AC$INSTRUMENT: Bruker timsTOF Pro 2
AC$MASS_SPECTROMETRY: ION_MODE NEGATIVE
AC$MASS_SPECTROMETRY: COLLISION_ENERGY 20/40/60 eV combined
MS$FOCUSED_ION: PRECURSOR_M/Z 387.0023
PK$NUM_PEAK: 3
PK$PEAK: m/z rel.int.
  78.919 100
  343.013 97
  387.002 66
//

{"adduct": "[M-H]-", "neutral_mass": "388.0092", "formula": "C14H17BrN2O4S", "rdbe": "7", "smiles": "O=C(O)c1cc(Br)cc(S(=O)(=O)N2CCN3CCCC3C2)c1"}
